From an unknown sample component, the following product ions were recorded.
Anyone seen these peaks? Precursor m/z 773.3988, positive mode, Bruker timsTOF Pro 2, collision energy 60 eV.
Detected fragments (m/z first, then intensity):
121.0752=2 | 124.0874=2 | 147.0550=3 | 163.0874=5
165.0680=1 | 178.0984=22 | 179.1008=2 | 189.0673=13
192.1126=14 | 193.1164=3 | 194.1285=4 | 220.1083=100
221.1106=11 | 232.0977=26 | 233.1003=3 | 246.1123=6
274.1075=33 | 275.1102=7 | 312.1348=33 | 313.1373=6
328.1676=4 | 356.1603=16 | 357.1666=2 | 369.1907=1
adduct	[2M+H]+
neutral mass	386.1954
precursor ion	C40H53N8O8+
fragments	312.1348 C17H18N3O3+, 274.1075 C15H16NO4+, 232.0977 C13H14NO3+, 220.1083 C11H14N3O2+, 178.0984 C9H12N3O+
formula	C20H26N4O4
rdbe	10
groups	amide, lactam, methoxy, benzene ring, pyrazole
smiles	CCOc1ccc(NC(=O)C2CCC(=O)N(C)C2c2cnn(C)c2)cc1OC
